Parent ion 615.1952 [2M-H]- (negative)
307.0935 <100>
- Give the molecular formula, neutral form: C14H16N2O6
- Give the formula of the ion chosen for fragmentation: C28H31N4O12-
- Key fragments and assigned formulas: 307.0935 C14H15N2O6-
- Tentative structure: COCCN(CC(=O)O)C(=O)c1ccc2c(c1)NC(=O)CO2
- Instrument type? Bruker timsTOF Pro 2
- Collision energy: 20 eV
- Collision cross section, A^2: 235.7
